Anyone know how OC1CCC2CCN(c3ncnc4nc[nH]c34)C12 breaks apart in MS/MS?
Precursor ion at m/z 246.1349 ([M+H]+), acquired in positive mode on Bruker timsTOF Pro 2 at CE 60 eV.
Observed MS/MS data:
200.0936 21 C10H10N5+
186.0772 30 C9H8N5+
185.0701 8
172.0624 6 C8H6N5+
171.0665 7 C9H7N4+
160.0622 19 C7H6N5+
158.0584 5
148.0626 25 C6H6N5+
136.0621 12 C5H6N5+
135.0550 14
121.0510 15 C5H5N4+
119.0357 100 C5H3N4+
108.0434 14
94.0401 15
93.0323 8 C6H5O+
92.0247 21
91.0545 13 C7H7+
83.0493 9 C5H7O+
82.0656 6 C5H8N+
77.0388 15 C6H5+
Collision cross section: 151.7
